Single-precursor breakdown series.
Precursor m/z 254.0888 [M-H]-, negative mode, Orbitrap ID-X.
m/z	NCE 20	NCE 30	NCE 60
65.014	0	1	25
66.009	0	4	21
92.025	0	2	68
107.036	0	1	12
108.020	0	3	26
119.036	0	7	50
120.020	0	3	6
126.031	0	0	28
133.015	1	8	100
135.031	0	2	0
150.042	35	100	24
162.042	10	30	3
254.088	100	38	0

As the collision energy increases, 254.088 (C9H12N5O4-) gives way to 133.015 (C5HN4O-) as the dominant ion.
{"fragments": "162.042 C6H4N5O-; 150.042 C5H4N5O-; 133.015 C5HN4O-; 119.036 C5H3N4-; 107.036 C4H3N4-", "formula": "C9H13N5O4", "np_class": "Alkaloids > Pseudoalkaloids > pteridine alkaloids", "name": "Ganciclovir", "smiles": "Nc1nc(=O)c2ncn(COC(CO)CO)c2[nH]1"}
